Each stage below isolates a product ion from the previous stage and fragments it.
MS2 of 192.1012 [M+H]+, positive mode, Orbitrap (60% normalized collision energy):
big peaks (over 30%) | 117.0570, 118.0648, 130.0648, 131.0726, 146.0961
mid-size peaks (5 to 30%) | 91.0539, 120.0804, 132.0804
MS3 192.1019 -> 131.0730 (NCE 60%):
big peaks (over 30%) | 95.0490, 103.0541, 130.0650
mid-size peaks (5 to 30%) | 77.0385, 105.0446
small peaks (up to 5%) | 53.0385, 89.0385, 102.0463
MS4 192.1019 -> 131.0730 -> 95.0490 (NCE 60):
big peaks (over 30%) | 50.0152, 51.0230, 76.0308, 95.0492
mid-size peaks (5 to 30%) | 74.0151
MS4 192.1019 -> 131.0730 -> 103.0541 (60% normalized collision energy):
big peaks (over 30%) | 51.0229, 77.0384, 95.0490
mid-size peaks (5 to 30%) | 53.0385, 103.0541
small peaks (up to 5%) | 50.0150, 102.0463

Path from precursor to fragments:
C11H14NO2+ -(C2H5O2)-> C9H9N+ -(CH2N)-> C8H7+
FORMULA	C11H13NO2
SMILES	c1ccc2c(c1)N(C)CC(C(=O)O)C2
